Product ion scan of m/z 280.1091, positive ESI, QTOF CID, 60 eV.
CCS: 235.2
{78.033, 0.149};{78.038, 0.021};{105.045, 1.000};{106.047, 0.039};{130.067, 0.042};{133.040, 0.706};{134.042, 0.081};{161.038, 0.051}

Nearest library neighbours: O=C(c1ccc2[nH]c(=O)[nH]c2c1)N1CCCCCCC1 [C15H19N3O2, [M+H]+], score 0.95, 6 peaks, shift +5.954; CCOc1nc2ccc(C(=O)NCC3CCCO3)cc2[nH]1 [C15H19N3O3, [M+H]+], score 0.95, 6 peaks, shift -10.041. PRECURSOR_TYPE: [M+H]+. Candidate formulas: C13H14FN3O3 (-0.3 ppm), C8H17F4N3OS (-3.7 ppm), C7H16F3N3O5 (-8.5 ppm), C9H10FN9O (+9.3 ppm); 25 CHNOPSFCl formulas within 10 ppm. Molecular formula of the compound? C13H14FN3O3. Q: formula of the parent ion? C13H15FN3O3+. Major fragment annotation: 133.040 C7H5N2O+; 130.067 C6H9FNO+; 78.033 C5H4N+. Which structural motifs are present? amide, alcohol, benzene ring, pyrrolidine, imidazole. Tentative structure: c1c(C(=O)N2CC(F)CC2CO)ccc2[nH]c(=O)[nH]c12. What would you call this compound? 5-[(2S,4S)-4-fluoro-2-(hydroxymethyl)pyrrolidine-1-carbonyl]-2,3-dihydro-1H-1,3-benzodiazol-2-one.
